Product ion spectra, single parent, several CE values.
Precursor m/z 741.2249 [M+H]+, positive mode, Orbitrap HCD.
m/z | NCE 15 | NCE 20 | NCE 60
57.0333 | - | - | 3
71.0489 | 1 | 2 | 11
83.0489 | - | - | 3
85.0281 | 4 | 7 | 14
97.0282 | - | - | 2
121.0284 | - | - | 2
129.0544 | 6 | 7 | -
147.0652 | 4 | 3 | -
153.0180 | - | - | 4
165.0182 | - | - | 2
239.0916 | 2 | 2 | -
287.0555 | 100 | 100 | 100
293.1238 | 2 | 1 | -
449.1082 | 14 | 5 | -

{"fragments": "449.1082 C21H21O11+, 287.0555 C15H11O6+, 85.0281 C4H5O2+, 71.0489 C4H7O+", "formula": "C33H40O19", "np_class": "Shikimates and Phenylpropanoids / Flavonoids / Flavonols", "smiles": "c1cc(O)ccc1-c1oc2cc(O)cc(O)c2c(=O)c1OC1OC(COC2OC(C)C(O)C(O)C2O)C(O)C(O)C1OC1OC(C)C(O)C(O)C1O", "name": "Clitorin", "reported_from": "Lysimachia nummularia, Lysimachia fortunei and 12 more"}
